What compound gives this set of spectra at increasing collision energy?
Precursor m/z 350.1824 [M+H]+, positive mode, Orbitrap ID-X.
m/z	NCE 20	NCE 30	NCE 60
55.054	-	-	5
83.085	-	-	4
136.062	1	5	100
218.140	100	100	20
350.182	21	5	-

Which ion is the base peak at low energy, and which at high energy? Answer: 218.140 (C11H16N5+) and 136.062 (C5H6N5+), respectively.
Formula: C16H23N5O4
Class: Nucleosides, nucleotides, and analogues > Purine nucleosides
Smiles: OCC1OC(n2cnc3c(NC4CCCCC4)ncnc32)C(O)C1O
Name: N6-Cyclohexyladenosine
